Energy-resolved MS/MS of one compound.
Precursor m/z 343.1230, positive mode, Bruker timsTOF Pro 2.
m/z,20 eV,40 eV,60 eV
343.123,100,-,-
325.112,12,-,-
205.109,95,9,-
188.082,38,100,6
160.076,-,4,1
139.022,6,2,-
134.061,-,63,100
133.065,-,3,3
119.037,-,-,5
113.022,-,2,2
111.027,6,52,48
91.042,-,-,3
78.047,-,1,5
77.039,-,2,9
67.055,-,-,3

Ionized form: [M+H]+. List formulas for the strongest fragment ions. 325.112 C17H17N4OS+; 205.109 C10H13N4O+; 188.082 C10H10N3O+; 111.027 C6H7S+. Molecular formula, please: C17H18N4O2S. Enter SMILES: COc1ccc(-c2nc(CNC(=O)Cc3ccc(C)s3)n[nH]2)cc1.
